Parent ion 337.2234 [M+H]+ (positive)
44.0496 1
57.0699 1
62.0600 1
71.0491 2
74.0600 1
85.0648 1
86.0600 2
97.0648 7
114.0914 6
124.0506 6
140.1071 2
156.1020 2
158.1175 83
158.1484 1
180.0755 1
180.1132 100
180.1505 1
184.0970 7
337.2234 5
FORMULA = C17H28N4O3
PRECURSOR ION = C17H29N4O3+
SMILES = CCCCn1ncc(NC(=O)N2CCOCC2C2CCCO2)c1C
INSTRUMENT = Orbitrap ID-X
COLLISION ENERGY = NCE 30
